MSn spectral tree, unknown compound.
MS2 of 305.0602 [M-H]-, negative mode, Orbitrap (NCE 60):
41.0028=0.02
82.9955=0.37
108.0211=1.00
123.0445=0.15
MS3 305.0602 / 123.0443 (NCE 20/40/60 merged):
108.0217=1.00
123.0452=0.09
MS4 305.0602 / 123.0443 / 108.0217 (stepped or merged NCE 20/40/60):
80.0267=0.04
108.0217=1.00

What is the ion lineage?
C14H13N2O4S-, minus C7H6N2O2S gives C7H7O2-, minus CH3 gives C6H4O2-
formula: C14H14N2O4S
smiles: c1ccc(OCC(=O)NNC(=O)c2cccs2)c(OC)c1
name: N'-[2-(2-methoxyphenoxy)acetyl]-2-thiophenecarbohydrazide
